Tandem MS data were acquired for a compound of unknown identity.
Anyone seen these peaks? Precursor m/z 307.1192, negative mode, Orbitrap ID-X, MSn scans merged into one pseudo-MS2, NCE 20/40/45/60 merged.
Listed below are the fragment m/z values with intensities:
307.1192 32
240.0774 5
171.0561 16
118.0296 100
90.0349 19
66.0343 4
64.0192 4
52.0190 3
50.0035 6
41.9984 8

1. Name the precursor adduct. [M-H]-
2. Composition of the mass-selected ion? C17H15N4O2-
3. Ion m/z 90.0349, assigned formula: C6H4N-
4. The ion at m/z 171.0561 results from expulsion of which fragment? C7H8N2O
5. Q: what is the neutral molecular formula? C17H16N4O2
6. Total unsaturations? 12
7. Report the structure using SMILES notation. O=C(NCCn1cccc1)c1[nH]nc2c1COc1ccccc1-2
